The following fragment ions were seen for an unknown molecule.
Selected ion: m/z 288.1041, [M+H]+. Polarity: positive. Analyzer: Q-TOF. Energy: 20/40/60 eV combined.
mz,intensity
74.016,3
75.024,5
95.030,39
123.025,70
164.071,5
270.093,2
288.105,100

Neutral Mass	287.0958
Fragments	123.025 C7H4FO+; 95.030 C6H4F+
Formula	C16H14FNO3
Rdbe	10
Smiles	O=C(Nc1ccc2c(c1)OCCCO2)c1ccc(F)cc1
